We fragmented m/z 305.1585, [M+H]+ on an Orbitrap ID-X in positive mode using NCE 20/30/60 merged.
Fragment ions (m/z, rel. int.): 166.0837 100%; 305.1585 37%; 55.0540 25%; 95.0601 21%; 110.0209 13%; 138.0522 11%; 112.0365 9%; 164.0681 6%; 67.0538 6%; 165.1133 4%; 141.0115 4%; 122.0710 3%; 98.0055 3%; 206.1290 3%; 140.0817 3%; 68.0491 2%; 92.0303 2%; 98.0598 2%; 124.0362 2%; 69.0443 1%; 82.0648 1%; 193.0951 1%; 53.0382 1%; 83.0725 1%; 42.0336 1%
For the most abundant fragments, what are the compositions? 166.0837 C7H11F3N+; 164.0681 C7H9F3N+; 138.0522 C5H7F3N+; 112.0365 C3H5F3N+; 110.0209 C3H3F3N+; 95.0601 C5H7N2+; 67.0538 C5H7+; 55.0540 C4H7+. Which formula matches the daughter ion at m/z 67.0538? C5H7+. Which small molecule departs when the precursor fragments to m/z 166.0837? C6H9N3O. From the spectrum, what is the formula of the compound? C13H19F3N4O. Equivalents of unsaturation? 5. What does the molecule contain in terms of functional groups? amide; tertiary amine; piperidine; pyrazole; trifluoromethyl. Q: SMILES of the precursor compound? CC(C(=O)NC1CCN(CC(F)(F)F)CC1)n1cccn1.
